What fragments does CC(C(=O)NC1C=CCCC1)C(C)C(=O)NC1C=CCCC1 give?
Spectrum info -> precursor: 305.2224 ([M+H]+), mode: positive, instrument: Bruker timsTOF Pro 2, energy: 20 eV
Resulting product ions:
MAJOR (30-100%)	128.071 [C6H10NO2+] 208.134 [C12H18NO2+]
MODERATE (5-30%)	81.071 [C6H9+] 305.223 [C18H29N2O2+]
MINOR (0-5%)	225.159 [C12H21N2O2+]
Ion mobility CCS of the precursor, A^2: 183.1
